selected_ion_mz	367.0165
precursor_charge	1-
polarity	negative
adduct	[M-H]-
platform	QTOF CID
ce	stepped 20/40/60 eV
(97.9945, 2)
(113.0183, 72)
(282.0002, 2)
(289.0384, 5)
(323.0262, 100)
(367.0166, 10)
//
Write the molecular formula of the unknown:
C15H13ClN2O5S
From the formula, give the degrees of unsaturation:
10
Can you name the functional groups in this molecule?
carboxylic acid; amide; benzene ring; thiazole; aryl chloride
What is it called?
2-{[2-(8-chloro-2,3-dihydro-1,4-benzodioxin-6-yl)acetamido]methyl}-1,3-thiazole-4-carboxylic acid
Identify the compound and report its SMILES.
O=C(Cc1cc(Cl)c2c(c1)OCCO2)NCc1nc(C(=O)O)cs1
